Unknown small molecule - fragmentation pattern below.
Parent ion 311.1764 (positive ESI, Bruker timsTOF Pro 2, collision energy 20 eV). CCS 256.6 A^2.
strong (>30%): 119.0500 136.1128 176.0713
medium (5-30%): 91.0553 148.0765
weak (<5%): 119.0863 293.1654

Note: [M+H]+ assumed; M = 311.1764 - 1.0073 = 310.1691 Da.
Accurate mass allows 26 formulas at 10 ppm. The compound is C19H22N2O2 (+3.2 ppm, 10 rings plus double bonds).
Fragment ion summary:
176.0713 C10H10NO2+, loss of C9H13N
148.0765 C9H10NO+, loss of C10H13NO
136.1128 C9H14N+, loss of C10H9NO2
119.0500 C8H7O+, loss of C11H16N2O
91.0553 C7H7+, loss of C12H16N2O2; benzyl/tropylium
Which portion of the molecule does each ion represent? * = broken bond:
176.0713 *C(=O)CNC(=O)c1ccc(C)cc1
148.0765 *CNC(=O)c1ccc(C)cc1
136.1128 *NCCCc1ccccc1
119.0500 *C(=O)c1ccc(C)cc1
Correct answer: c1cccc(CCCNC(=O)CNC(=O)c2ccc(C)cc2)c1 with formula C19H22N2O2
